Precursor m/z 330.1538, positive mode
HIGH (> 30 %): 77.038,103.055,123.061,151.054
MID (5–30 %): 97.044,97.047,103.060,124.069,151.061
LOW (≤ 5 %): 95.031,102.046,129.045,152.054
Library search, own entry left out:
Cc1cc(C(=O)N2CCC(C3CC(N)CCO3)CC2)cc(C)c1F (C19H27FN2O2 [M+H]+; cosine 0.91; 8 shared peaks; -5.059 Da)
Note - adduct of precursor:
[M+H]+
Formulas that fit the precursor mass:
C16H24FNO3S (+1.3 ppm), C16H22ClF2N3 (-1.5 ppm), C14H26F3NS2 (+2.0 ppm), C10H20N9O2P (-3.7 ppm); 42 CHNOPSFCl formulas within 10 ppm
Formula:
C16H24FNO3S
Precursor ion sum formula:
C16H25FNO3S+
Which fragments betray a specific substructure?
77.038 = phenyl
Give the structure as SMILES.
Cc1cc(C(=O)N(CCS(C)(=O)=O)C(C)(C)C)cc(C)c1F
Instrument:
Bruker timsTOF Pro 2
Which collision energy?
60 eV
CCS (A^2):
172.8
